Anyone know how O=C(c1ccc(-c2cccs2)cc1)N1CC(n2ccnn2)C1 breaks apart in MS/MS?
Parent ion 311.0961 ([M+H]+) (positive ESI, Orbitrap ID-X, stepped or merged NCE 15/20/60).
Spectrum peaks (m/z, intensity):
Intense [above 30% of base peak]: m/z 115.0538 187.0212
Moderate [5-30%]: m/z 159.0259 311.0965
Faint [below 5%]: m/z 177.0366
